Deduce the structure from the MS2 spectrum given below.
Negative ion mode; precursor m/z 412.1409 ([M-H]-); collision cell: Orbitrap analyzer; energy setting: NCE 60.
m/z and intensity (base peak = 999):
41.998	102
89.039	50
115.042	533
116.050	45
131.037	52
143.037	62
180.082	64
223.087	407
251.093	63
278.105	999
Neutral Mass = 413.1488
Precursor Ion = C23H18N5O3-
Fragments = 278.105 C15H12N5O-; 115.042 C8H5N-; 41.998 CNO-
Formula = C23H19N5O3
Smiles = O=C(O)c1ccc(Cn2cc(-c3ccc(C(=O)NCc4cccnc4)cc3)nn2)cc1
